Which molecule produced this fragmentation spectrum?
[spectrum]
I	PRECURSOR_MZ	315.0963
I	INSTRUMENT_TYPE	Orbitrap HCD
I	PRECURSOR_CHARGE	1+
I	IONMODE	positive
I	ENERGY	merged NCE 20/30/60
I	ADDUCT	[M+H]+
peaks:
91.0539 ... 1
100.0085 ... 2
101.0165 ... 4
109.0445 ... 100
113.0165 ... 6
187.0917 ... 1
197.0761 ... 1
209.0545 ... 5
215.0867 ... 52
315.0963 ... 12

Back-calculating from [M+H]+, 315.0963 - 1.0073 yields a neutral mass of 314.0890 Da.
Within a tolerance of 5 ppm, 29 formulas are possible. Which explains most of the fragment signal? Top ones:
C17H15FN2OS +0.4 ppm, 100%
C9H17ClF2N6S -0.6 ppm, 99%
C7H13F3N8OS +1.6 ppm, 100%
C15H17F2O3P +2.2 ppm, 99%
C14H16F2N2O2S -3.3 ppm, 99%
Product-ion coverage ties C17H15FN2OS with C7H13F3N8OS; formula assigned as C17H15FN2OS (+0.4 ppm, RDBE 11).
Fragments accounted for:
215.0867 C14H12FO+, loss of C3H4N2S
113.0165 C4H5N2S+, loss of C13H11FO
109.0445 C7H6F+, loss of C10H10N2OS; fluorobenzyl
101.0165 C3H5N2S+, loss of C14H11FO
All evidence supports C17H15FN2OS with the connectivity C(Oc1ccccc1CNc1nccs1)c1ccccc1F.
